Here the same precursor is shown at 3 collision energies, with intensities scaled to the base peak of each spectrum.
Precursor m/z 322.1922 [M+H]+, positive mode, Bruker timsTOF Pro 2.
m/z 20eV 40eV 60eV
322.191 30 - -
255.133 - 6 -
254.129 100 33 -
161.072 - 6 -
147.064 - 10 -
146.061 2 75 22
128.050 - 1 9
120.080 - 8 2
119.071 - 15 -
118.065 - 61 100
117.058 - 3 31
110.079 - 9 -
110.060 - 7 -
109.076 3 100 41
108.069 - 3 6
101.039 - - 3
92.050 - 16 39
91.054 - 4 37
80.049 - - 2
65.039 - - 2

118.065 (C8H8N+) becomes the base peak at high energy, while 254.129 (C15H16N3O+) holds that role at low energy.
FRAGMENTS	254.129 C15H16N3O+, 146.061 C9H8NO+, 118.065 C8H8N+, 117.058 C8H7N+, 109.076 C6H9N2+, 92.050 C6H6N+, 91.054 C7H7+
FORMULA	C20H23N3O
SMILES	c1c(NC(=O)C2CC2c2cccnc2)cccc1NC1CCCC1
